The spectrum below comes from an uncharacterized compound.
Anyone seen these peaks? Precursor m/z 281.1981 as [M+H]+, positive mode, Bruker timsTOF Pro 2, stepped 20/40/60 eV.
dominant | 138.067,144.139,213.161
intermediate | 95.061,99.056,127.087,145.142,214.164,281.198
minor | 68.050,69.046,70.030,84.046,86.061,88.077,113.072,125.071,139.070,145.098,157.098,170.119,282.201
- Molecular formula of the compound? C14H24N4O2
- Translate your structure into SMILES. CC(C)C1CN(C(=O)NCCn2cccn2)CCCO1
